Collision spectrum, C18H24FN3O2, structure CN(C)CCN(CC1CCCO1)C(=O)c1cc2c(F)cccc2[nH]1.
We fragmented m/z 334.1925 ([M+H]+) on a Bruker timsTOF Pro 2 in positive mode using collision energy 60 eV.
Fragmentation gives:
{72.081, 8} {85.065, 3} {107.030, 56} {128.108, 6} {134.041, 47} {148.056, 4} {161.029, 3} {161.052, 4} {162.036, 100} {173.052, 3} {185.064, 2} {205.078, 10}
